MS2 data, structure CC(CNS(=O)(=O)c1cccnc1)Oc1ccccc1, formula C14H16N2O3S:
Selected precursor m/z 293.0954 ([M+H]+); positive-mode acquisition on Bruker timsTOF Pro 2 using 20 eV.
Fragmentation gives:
78.035 (13) 141.997 (26) 199.054 (100) 293.097 (36)
CCS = 160.6
